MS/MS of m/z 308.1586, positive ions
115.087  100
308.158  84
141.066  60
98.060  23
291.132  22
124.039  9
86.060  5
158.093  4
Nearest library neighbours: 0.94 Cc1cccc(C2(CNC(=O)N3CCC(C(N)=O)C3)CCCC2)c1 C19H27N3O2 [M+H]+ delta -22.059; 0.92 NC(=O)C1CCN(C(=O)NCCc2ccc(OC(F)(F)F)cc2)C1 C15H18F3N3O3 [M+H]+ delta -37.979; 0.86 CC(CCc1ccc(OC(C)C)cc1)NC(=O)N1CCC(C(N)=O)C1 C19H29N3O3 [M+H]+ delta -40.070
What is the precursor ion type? [M+H]+
Neutral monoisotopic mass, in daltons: 307.1508
Formula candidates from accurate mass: C16H22FN3S (-1.7 ppm), C13H20F3N3O2 (+1.8 ppm), C11H17N9O2 (+2.6 ppm), C16H19F2N3O (+5.6 ppm), C11H19F6N3 (+9.8 ppm); 22 CHNOPSFCl formulas within 10 ppm
Which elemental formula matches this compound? C13H20F3N3O2
Annotate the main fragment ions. 291.132 C13H18F3N2O2+; 158.093 C6H12N3O2+; 141.066 C6H9N2O2+; 124.039 C6H6NO2+; 115.087 C5H11N2O+; 98.060 C5H8NO+; 86.060 C4H8NO+
Identify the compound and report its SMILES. NC(=O)C1CCN(C(=O)NC2CCC(C(F)(F)F)CC2)C1
Instrument: Bruker timsTOF Pro 2
Which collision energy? 20 eV
Collision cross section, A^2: 169.1
